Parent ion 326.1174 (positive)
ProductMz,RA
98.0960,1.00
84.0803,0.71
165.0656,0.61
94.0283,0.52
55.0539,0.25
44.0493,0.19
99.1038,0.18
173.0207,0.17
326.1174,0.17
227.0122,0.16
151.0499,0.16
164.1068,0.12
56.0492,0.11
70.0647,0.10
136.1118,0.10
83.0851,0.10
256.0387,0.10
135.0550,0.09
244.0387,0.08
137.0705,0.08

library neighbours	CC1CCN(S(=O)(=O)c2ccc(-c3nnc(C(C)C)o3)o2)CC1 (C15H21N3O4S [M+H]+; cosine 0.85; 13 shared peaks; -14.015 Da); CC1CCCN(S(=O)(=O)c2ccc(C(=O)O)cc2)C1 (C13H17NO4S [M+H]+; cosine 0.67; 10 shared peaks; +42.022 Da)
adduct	[M+H]+
neutral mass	325.1096
candidate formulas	C14H16F5NO2 (0.0 ppm), C13H17FN5O2P (-0.8 ppm), C14H19N3O4S (+1.5 ppm), C17H15F4NO (+3.5 ppm); 30 CHNOPSFCl formulas within 5 ppm
formula	C14H19N3O4S
groups	sulfonamide; piperidine; furan
smiles	CCc1nnc(-c2ccc(S(=O)(=O)N3CCCC(C)C3)o2)o1
name	1-{[5-(5-ETHYL-1,3,4-OXADIAZOL-2-YL)FURAN-2-YL]SULFONYL}-3-METHYLPIPERIDINE
instrument	Orbitrap ID-X
collision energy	45% (normalized)
